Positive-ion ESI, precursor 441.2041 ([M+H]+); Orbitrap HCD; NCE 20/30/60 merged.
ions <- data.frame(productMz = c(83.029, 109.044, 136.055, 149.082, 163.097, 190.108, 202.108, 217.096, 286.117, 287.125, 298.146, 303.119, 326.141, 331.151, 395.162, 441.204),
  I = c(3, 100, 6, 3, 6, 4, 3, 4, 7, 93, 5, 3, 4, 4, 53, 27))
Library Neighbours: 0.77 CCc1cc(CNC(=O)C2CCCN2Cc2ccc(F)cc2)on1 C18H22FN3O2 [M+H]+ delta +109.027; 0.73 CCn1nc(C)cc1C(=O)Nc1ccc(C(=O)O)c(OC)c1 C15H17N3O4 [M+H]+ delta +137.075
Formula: C22H25FN6O3
Fragments: 395.162 C20H20FN6O2+; 287.125 C13H15N6O2+; 109.044 C7H6F+
Diagnostic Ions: 109.044 = fluorobenzyl
Smiles: c1(Cn2c(-n3nc(C)cc3C)nc3c2c(=O)n(CCOCC)c(=O)n3C)ccccc1F
